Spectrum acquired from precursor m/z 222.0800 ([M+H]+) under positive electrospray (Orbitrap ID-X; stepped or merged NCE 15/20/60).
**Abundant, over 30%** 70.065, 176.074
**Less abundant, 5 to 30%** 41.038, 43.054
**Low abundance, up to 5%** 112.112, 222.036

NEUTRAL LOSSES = CH2O2 (formic acid (or H2O + CO)) to 176.074
FORMULA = C8H15NO4S
GROUPS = carboxylic acid; sulfonamide; pyrrolidine
SMILES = CCCS(=O)(=O)N1CCCC1C(=O)O
